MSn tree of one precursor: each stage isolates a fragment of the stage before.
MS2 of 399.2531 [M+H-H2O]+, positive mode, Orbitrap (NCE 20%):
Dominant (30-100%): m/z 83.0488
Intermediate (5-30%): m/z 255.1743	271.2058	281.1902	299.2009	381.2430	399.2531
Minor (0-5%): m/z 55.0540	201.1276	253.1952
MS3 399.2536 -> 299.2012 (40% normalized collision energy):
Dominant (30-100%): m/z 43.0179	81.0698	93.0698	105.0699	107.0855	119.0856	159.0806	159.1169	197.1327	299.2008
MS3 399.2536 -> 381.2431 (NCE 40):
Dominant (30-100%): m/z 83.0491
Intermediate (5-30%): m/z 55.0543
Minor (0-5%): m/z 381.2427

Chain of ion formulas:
C25H35O4+ -(C5H8O2)-> C20H27O2+
C25H35O4+ -(H2O)-> C25H33O3+
Composition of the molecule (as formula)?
C25H36O5
Class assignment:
Diterpenoids
Pathway/superclass/class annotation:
Terpenoids / Sesquiterpenoids / Bisabolane sesquiterpenoids
Known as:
vibsanin B
Tentative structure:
C1=CC(C)(CCC=C(C)C)CC=C(CO)C(=O)C=CC(C)(O)C1OC(=O)C=C(C)C
